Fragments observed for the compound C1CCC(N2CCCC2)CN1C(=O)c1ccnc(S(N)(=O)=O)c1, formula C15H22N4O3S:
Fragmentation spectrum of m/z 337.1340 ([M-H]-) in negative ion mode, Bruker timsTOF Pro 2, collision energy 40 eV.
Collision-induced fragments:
s, above 30% of base peak:
273.172
m, 5-30%:
202.097 [C11H12N3O-],93.047 [C5H5N2-]
CCS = 179.6
